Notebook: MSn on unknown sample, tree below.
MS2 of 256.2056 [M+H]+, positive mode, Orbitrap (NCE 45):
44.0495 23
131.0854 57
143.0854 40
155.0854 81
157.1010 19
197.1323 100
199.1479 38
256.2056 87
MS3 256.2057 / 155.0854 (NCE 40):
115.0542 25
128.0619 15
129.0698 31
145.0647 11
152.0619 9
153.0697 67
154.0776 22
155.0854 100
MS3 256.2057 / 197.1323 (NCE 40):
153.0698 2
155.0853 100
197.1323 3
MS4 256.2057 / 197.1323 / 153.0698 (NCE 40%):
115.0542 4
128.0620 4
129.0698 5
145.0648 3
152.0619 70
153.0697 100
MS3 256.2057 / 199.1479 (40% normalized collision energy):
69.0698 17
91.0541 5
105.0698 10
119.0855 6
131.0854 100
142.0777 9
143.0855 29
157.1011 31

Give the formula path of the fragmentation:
C18H26N+, minus C6H15N gives C12H11+
C18H26N+, minus C3H9N gives C15H17+, minus C3H8 gives C12H9+
C18H26N+, minus C3H7N gives C15H19+
Q: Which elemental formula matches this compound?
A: C18H25N
Q: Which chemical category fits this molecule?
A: Alkaloids and derivatives > Morphinans
Q: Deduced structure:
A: Cc1ccc2c(c1)C13CCCCC1C(C2)N(C)CC3
Q: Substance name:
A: N,3-Dimethylmorphinan
